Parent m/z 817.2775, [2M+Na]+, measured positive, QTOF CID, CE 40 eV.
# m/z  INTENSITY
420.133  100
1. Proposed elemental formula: C21H20FN3O4
2. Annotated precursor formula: C42H40F2N6NaO8+
